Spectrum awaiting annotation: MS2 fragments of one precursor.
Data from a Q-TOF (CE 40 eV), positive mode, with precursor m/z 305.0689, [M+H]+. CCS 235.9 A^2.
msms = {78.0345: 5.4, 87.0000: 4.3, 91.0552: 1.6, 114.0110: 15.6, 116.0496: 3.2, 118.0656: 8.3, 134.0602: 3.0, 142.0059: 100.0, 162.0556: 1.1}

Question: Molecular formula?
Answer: C15H13ClN2O3
Question: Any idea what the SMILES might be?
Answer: Cn1cc(Cl)cc1C(=O)N1CC(C(=O)O)c2ccccc21
